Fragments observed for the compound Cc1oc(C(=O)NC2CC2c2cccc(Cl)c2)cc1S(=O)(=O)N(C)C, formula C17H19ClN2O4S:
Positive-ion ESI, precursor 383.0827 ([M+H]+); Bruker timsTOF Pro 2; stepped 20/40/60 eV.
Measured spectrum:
**abundant (above 30% of base peak)** 216.033 [C8H10NO4S+]
**less abundant (5-30%)** 383.083 [C17H20ClN2O4S+]	172.991 [C6H5O4S+]	151.031 [C9H8Cl+]	125.023	116.062 [C9H8+]	115.055 [C9H7+]
**low abundance (below 5%)** 233.059	124.076 [C7H10NO+]	123.008	82.066 [C5H8N+]
